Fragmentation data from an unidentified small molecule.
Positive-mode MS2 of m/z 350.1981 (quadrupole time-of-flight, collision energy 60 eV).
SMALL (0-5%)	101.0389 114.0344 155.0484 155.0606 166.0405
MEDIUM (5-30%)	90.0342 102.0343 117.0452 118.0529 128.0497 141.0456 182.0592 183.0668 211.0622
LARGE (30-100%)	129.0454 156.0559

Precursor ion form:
[M+H]+
Annotate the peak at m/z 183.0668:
C10H7N4+
Proposed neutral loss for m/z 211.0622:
C9H17N
Give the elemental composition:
C20H23N5O
Tentative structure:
C1(N(C(=O)c2ccc(-n3ncc(C#N)c3N)cc2)C2CC2)CCCCC1
